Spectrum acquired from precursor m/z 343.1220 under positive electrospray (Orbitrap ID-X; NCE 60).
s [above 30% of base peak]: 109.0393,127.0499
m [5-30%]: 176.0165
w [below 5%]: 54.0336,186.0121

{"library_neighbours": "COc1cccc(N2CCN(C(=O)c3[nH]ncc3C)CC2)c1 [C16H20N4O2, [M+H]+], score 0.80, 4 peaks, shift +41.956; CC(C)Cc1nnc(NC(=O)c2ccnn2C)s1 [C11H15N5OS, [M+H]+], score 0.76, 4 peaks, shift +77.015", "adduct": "[M+H]+", "formula": "C17H18N4O2S", "fragments": "176.0165 C9H6NOS+, 109.0393 C5H5N2O+", "rdbe": "11", "smiles": "CCCOc1ccc(-c2csc(NC(=O)c3ccn(C)n3)n2)cc1"}
